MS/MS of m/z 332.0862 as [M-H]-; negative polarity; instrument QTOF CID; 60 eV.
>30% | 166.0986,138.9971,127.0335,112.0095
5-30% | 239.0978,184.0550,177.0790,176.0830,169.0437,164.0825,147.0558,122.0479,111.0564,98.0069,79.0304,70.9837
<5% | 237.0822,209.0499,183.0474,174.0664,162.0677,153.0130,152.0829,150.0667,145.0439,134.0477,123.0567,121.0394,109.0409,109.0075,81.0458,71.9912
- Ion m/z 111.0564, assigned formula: C5H7N2O-
- Predicted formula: C11H19N5O3S2
- Can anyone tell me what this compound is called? N-methyl-4-[3-methyl-5-(methylamino)-1,2-thiazole-4-carbonyl]piperazine-1-sulfonamide
- Proposed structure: CNc1snc(C)c1C(=O)N1CCN(S(=O)(=O)NC)CC1
